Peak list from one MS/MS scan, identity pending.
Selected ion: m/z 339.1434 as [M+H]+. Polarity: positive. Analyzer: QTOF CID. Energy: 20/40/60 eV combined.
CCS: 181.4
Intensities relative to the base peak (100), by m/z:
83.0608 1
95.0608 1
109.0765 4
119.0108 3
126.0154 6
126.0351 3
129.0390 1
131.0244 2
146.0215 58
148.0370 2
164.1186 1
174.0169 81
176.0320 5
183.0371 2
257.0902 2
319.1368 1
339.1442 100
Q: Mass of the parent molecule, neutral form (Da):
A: 338.1354
Q: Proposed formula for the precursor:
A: C16H18F3N4O+
Q: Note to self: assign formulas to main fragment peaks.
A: 174.0169 C7H3F3NO+, 146.0215 C6H3F3N+, 126.0154 C6H2F2N+
Q: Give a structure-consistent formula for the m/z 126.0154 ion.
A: C6H2F2N+
Q: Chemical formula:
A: C16H17F3N4O
Q: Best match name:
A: 3-[4-(1-methyl-1H-pyrazol-5-yl)piperidine-1-carbonyl]-4-(trifluoromethyl)pyridine
Q: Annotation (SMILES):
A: Cn1nccc1C1CCN(C(=O)c2cnccc2C(F)(F)F)CC1
